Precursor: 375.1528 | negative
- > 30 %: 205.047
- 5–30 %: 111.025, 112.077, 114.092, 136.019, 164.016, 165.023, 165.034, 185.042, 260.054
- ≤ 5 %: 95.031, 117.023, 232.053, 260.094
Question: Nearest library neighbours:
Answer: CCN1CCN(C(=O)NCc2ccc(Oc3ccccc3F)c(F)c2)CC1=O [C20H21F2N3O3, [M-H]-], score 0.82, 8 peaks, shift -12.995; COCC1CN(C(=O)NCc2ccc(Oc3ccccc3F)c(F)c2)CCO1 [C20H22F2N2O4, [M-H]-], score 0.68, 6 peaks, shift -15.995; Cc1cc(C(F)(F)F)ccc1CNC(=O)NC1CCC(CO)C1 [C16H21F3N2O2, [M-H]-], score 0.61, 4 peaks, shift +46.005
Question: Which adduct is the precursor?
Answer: [M-H]-
Question: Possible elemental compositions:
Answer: C20H22F2N2O3 (+0.6 ppm), C12H30Cl2N6OS (+5.8 ppm), C14H25ClN6O4 (-6.7 ppm), C15H28F3O5P (-6.8 ppm); 93 CHNOPSFCl formulas within 10 ppm
Question: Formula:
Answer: C20H22F2N2O3
Question: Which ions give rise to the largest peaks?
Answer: 260.054 C14H8F2NO2-; 205.047 C12H7F2O-; 165.023 C8H4FNO2-; 164.016 C8H3FNO2-; 111.025 C6H4FO-
Question: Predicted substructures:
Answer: urea, benzene ring, morpholine, aryl fluoride
Question: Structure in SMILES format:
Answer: CCC1COCCN1C(=O)NCc1ccc(Oc2ccccc2F)c(F)c1
Question: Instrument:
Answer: Bruker timsTOF Pro 2
Question: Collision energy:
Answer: 40 eV
Question: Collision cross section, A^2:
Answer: 196.1
